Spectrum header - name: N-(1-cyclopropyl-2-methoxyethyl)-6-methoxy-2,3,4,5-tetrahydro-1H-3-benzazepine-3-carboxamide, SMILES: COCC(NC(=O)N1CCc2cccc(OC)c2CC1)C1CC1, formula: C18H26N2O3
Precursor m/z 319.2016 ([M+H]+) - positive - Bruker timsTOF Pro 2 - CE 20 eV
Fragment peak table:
# High, 30-100%
204.1028 221.1293 319.2023
# Mid, 5-30%
161.0968 162.0927 178.1233 287.1761
Collision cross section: 171.7
